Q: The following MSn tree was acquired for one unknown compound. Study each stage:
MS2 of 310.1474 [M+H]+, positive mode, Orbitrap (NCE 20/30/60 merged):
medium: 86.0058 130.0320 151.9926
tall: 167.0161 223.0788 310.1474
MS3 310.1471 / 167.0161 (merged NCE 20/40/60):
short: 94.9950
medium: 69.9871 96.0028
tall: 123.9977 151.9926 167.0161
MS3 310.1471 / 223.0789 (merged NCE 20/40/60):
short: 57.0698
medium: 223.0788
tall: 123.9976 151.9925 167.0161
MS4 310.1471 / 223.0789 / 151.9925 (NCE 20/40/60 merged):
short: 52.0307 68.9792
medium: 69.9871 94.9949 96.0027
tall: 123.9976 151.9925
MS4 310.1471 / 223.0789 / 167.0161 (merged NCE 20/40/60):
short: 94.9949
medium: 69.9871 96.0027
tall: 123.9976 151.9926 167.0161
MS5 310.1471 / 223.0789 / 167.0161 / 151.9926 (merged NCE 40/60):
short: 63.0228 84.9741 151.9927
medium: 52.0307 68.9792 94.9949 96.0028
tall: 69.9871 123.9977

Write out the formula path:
C16H24NO3S+, minus C8H17NO gives C8H7O2S+
C16H24NO3S+, minus C4H9NO gives C12H15O2S+, minus C4H8 gives C8H7O2S+, minus CH3 gives C7H4O2S+
FORMULA: C16H23NO3S
SMILES: CCCCOc1ccc(C(=S)N2CCOCC2)cc1OC
